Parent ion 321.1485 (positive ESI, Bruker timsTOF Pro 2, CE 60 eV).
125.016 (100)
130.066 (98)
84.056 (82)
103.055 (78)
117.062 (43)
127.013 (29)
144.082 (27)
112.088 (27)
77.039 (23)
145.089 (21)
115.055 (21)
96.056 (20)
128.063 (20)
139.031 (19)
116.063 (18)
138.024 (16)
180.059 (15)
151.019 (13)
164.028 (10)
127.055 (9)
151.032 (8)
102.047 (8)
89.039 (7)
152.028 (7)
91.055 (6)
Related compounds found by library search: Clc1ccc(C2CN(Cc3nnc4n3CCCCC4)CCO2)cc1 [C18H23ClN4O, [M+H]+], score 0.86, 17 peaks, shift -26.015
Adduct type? [M+H]+
Neutral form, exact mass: 320.1404
What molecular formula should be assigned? C16H21ClN4O
Parent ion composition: C16H22ClN4O+
What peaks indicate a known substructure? 125.016 = chlorobenzyl; 77.039 = phenyl
DBE: 8
Candidate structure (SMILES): CCn1nnc(C)c1CN1CCOC(c2ccc(Cl)cc2)C1
